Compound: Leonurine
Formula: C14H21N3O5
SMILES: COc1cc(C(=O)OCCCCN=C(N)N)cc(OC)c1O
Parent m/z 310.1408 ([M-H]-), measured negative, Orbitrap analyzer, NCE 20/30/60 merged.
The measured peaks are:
310.1398 100 C14H20N3O5-
295.1164 70 C13H17N3O5-
280.0933 41 C12H14N3O5-
95.0133 39
139.0031 24
123.0083 12
137.0238 12 C7H5O3-
197.0448 11 C9H9O5-
181.0130 7
166.9980 7
